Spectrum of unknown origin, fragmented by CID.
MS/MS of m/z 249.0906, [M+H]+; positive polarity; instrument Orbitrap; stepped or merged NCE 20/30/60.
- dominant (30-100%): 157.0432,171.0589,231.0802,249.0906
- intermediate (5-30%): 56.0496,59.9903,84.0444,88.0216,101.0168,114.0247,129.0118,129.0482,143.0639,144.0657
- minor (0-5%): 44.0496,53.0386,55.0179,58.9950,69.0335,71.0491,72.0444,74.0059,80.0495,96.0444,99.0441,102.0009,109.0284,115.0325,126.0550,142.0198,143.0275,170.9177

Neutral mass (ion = [M+H]+): 249.0906 - 1.0073 = 248.0833 Da.
We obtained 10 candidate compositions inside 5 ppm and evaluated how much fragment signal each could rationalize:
C7H10F2N6O2 0.0 ppm, 30%
C9H16N2O4S +1.0 ppm, 99%
C9H13F5O2 -1.0 ppm, 15%
C17H12O2 -1.6 ppm, 20%
C10H12N6S -4.4 ppm, 28%
Peak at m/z 171.0589: consistent with C7H11N2OS+ from C9H16N2O4S, impossible for C7H10F2N6O2.
Formula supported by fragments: C9H16N2O4S, +1.0 ppm, RDBE 3.
What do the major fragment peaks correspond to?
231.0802 C9H15N2O3S+, loss of water (H2O)
171.0589 C7H11N2OS+, loss of C2H6O3
157.0432 C6H9N2OS+, loss of C3H8O3
144.0657 C6H10NO3+, loss of C3H7NOS
101.0168 C3H5N2S+, loss of C6H12O4
Bond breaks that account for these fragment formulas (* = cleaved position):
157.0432 *C(O)C1N=C(NCC)SC1*
101.0168 *N=C(NCC)S*
Identified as CCNC1=NC2C(OC(CO)C(O)C2O)S1 (molecular formula C9H16N2O4S).
Without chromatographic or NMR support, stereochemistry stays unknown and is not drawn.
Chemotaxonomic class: Organooxygen compounds / Carbohydrates and carbohydrate conjugates
